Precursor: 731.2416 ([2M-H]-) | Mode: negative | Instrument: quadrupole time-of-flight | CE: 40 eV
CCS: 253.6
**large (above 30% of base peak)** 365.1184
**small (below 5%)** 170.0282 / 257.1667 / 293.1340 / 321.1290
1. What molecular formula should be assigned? C17H22N2O5S
2. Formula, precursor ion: C34H43N4O10S2-
3. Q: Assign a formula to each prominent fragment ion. 170.0282 C7H8NO2S-
4. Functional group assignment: carboxylic acid, amide, sulfonamide, benzene ring, pyrrolidine
5. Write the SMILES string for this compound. CNS(=O)(=O)c1ccc(C(=O)N2C(C(=O)O)CC3CCCCC32)cc1
6. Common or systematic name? 1-[4-(methylsulfamoyl)benzoyl]-octahydro-1H-indole-2-carboxylic acid
